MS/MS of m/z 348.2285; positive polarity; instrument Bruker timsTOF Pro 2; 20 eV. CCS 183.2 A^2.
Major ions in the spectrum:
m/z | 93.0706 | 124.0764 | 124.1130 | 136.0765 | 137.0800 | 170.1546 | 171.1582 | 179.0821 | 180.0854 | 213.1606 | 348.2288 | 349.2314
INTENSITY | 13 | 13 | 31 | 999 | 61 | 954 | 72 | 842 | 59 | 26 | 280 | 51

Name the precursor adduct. [M+H]+
Formula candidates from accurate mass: C19H29N3O3 (+1.0 ppm), C16H30FN3O4 (-2.3 ppm), C17H34NO4P (-3.8 ppm), C12H26FN9O2 (+5.4 ppm), C17H26FN7 (-6.2 ppm); 18 CHNOPSFCl formulas within 10 ppm
Formula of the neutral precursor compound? C19H29N3O3
Propose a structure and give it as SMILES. CCOC1CC(N(C)C(=O)NCc2ccc(C)n(C)c2=O)C12CCC2
